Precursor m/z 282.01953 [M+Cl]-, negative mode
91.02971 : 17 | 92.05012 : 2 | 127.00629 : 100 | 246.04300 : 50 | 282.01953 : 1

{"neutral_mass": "247.0512", "formula": "C12H10ClN3O", "class": "Halopyridines", "smiles": "O=C(Nc1ccccc1)Nc1ccnc(Cl)c1", "name": "Forchlorfenuron", "instrument": "Orbitrap ID-X", "collision_energy": "stepped or merged NCE 15/20/60"}
